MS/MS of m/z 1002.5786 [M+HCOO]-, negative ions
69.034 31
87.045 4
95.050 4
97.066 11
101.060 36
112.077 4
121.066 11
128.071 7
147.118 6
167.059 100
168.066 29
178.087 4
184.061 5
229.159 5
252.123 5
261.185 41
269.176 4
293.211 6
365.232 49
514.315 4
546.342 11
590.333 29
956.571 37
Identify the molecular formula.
C53H83NO14
Assign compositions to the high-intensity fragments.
956.571 C53H82NO14-; 101.060 C5H9O2-; 69.034 C4H5O-
2D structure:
C1=CC=CC(C)CC(C)C(=O)C(OC)C(O)C(C)=CC(C)C(=O)CC(C(C)CC2CCC(OCCO)C(OC)C2)OC(=O)C2CCCCN2C(=O)C(=O)C2(O)OC(CCC2C)CC(OC)C(C)=C1
Proper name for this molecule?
001, RAD
MS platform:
Orbitrap ID-X, MSn scans merged into one pseudo-MS2
Energy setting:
NCE 15/20/40/60 merged
